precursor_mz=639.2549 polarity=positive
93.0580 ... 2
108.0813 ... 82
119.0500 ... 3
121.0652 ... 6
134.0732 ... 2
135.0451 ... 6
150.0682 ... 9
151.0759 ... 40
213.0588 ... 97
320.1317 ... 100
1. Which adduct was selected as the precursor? [2M+H]+
2. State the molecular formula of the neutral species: C17H21NO3S
3. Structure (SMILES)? COc1cc(C(C)Nc2cccc(C)c2)ccc1S(C)(=O)=O
4. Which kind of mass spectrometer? Bruker timsTOF Pro 2
5. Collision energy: 20/40/60 eV combined
6. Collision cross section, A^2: 240.1
